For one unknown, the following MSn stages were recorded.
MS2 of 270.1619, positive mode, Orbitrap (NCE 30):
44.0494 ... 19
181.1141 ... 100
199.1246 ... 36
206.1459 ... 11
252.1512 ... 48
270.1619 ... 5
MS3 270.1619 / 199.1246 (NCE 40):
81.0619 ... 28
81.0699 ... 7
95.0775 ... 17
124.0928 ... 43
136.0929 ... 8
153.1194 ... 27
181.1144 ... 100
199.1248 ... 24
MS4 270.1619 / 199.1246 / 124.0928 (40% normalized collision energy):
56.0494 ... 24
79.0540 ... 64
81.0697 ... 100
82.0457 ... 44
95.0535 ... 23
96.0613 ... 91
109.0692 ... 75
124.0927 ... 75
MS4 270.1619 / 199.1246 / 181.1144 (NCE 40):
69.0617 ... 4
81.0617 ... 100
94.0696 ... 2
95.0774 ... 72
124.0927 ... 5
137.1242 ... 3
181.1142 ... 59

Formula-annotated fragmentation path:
C11H21BN3O4+, minus C3H5NO gives C8H16BN2O3+, minus C2H5NO2 gives C6H11BNO+
C11H21BN3O4+, minus C3H5NO gives C8H16BN2O3+, minus H2O gives C8H14BN2O2+
Adduct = [M+H-H2O]+
Formula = C11H22BN3O5
Smiles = CC(N)C(=O)N1CC(CCCB(O)O)C(N)(C(=O)O)C1
Name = Numidargistat
